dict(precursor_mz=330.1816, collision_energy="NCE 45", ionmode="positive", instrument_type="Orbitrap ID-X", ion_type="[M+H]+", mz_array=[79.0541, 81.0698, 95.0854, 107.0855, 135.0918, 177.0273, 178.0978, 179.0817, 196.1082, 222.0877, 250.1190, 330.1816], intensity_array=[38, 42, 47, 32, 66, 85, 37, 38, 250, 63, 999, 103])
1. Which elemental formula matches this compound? C18H23N3O3
2. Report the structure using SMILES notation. C1(C(=O)O)CN(C(=O)C2CC3C=CC2CC3)CC1c1cncn1C
